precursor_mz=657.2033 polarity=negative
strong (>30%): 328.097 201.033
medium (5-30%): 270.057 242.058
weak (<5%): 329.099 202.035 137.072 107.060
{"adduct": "[2M-H]-", "formula": "C13H19N3O5S", "smiles": "C=C(C)CC(NS(=O)(=O)c1cnn(C2CCOC2)c1)C(=O)O", "instrument": "Bruker timsTOF Pro 2", "collision_energy": "stepped 20/40/60 eV", "ccs": "241.4"}
